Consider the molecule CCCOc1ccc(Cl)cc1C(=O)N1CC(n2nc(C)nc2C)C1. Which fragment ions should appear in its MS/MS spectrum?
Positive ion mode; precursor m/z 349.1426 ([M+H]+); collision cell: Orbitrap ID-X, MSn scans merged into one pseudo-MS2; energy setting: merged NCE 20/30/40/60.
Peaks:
Peak m/z: 72.9839 95.0491 98.9996 125.0152 141.0102 154.9894 197.0365 349.1423
Int.: 21.2 29.2 60.2 38.5 61.4 54.7 100.0 45.9
ann: - - [C5H4Cl+] [C7H6Cl+] [C7H6ClO+] [C7H4ClO2+] [C10H10ClO2+] [C17H22ClN4O2+]
